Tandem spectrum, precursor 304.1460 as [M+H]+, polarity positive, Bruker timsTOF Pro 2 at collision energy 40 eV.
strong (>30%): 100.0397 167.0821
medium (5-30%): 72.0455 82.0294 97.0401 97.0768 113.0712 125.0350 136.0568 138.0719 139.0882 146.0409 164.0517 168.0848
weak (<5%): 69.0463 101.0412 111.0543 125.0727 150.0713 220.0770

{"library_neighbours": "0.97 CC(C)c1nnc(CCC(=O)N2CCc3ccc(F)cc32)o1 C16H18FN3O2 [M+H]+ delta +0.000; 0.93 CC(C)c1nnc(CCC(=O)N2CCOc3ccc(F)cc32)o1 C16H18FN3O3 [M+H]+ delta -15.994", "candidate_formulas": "C16H18FN3O2 (+1.4 ppm), C16H21N3OS (-6.0 ppm), C11H24F2NO4P (-7.8 ppm), C12H24ClF2NO3 (-8.4 ppm), C13H22FN3O2S (-9.7 ppm); 28 CHNOPSFCl formulas within 10 ppm", "formula": "C16H18FN3O2", "name": "1-(5-fluoro-2,3-dihydro-1H-indol-1-yl)-3-[5-(propan-2-yl)-1,3,4-oxadiazol-2-yl]propan-1-one", "smiles": "C(Cc1nnc(C(C)C)o1)C(=O)N1CCc2cc(F)ccc21"}
